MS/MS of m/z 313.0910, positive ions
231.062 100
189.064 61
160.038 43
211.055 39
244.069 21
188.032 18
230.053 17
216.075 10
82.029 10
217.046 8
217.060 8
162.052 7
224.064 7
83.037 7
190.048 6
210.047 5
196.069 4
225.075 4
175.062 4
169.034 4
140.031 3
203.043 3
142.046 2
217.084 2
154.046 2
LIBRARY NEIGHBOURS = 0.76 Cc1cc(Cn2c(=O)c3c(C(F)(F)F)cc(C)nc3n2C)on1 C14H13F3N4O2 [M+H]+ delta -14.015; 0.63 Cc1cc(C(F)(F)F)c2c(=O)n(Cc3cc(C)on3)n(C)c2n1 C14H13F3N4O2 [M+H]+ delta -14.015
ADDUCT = [M+H]+
NEUTRAL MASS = 312.0834
FORMULA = C13H11F3N4O2
FRAGMENTS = 244.069 C10H9F3N3O+; 230.053 C9H7F3N3O+; 224.064 C10H8F2N3O+; 216.075 C9H9F3N3+; 82.029 C4H4NO+
SMILES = Cc1cc(C(F)(F)F)c2c(=O)n(Cc3ccon3)n(C)c2n1
INSTRUMENT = Bruker timsTOF Pro 2
COLLISION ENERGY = 40 eV
CCS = 160.9
